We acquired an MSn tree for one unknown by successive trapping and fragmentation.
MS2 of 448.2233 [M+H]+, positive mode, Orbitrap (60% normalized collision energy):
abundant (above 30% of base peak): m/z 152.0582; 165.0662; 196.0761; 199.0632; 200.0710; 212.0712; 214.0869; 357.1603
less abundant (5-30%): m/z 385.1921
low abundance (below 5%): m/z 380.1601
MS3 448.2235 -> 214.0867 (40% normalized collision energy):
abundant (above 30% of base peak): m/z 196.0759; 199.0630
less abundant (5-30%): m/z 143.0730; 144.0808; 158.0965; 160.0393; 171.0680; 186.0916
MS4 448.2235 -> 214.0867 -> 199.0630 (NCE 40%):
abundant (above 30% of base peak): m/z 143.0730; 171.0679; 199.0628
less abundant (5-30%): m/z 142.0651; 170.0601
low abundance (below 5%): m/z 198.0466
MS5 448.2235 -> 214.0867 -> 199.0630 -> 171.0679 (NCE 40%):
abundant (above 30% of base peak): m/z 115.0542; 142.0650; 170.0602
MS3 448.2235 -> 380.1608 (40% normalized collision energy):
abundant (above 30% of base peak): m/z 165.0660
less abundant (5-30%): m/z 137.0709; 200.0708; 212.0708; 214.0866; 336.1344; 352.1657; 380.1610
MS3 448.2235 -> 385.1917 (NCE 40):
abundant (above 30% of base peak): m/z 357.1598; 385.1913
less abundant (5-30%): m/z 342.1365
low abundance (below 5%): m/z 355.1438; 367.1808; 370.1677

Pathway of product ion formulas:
C26H30N3O4+ -(C13H18N2O2)-> C13H12NO2+ -(CH3)-> C12H9NO2+ -(CO)-> C11H9NO+
C26H30N3O4+ -(C5H8)-> C21H22N3O4+
C26H30N3O4+ -(CH5NO2)-> C25H25N2O2+
Q: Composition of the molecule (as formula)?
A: C26H29N3O4
Q: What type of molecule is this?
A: Organoheterocyclic compounds > Benzopyrans > 1-benzopyrans
Q: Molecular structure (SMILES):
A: CC1(C)C=Cc2c(ccc3c2N=C2C3(O)CC34NC(=O)C5(CCCN5C3=O)CC4C2(C)C)O1
Q: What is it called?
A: Taichunamide H
Q: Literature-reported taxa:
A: Aspergillus versicolor
